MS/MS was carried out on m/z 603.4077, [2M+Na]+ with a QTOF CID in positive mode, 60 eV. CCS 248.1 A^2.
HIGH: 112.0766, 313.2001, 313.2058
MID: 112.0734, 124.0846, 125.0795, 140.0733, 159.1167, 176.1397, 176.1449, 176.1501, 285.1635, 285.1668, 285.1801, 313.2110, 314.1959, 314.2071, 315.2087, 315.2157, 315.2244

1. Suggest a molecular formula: C16H26N4O
2. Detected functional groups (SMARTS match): amide
3. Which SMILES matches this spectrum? CC(C)CC1(C(=O)NCCc2nncn2C2CC2)CCC1
